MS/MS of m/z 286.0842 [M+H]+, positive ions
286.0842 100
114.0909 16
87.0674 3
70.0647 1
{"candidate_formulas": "C13H16ClNO4 (+0.5 ppm), C11H18ClF2NOS (+1.2 ppm), C17H10F3N (+1.4 ppm), C15H7N7 (+2.2 ppm), C7H8F5N7 (+2.8 ppm); 20 CHNOPSFCl formulas within 5 ppm", "formula": "C13H16ClNO4", "groups": "carboxylic acid; tertiary amine; benzene ring; morpholine; aryl chloride", "smiles": "O=C(O)c1ccc(OCCN2CCOCC2)c(Cl)c1", "instrument": "Orbitrap ID-X", "collision_energy": "20% (normalized)"}
